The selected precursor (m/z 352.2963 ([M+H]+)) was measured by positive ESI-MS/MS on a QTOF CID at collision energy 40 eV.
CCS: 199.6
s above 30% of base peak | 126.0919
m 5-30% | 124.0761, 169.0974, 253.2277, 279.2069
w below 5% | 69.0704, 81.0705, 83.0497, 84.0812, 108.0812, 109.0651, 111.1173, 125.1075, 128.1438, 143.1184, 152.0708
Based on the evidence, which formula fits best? C20H37N3O2
Enter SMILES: CC(C)CNC(=O)N1CCCC(CC(=O)NC2CCCCCCC2)C1
